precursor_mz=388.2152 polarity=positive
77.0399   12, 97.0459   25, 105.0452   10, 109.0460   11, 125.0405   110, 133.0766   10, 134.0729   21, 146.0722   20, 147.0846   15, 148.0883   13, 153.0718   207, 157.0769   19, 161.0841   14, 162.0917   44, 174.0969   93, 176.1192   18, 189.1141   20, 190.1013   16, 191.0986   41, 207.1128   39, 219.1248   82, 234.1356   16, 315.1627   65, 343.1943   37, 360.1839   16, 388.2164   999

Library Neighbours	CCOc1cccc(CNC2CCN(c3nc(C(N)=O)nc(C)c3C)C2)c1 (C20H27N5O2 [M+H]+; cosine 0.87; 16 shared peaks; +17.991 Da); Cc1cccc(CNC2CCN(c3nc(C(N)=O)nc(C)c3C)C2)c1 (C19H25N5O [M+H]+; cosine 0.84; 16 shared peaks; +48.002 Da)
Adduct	[M+H]+
Neutral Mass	387.2071
Formula	C20H26FN5O2
Fragments	315.1627 C17H20FN4O+, 153.0718 C9H10FO+, 125.0405 C7H6FO+
Rdbe	10
Smiles	Fc1cc(CNC2CCN(c3nc(C(N)=O)nc(C)c3C)C2)cc(OCC)c1
Instrument	Bruker timsTOF Pro 2
Collision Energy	20/40/60 eV combined
Ccs	196.1
